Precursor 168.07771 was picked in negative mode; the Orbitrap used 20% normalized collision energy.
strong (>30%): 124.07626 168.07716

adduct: [M-H]-
formula: C7H11N3O2
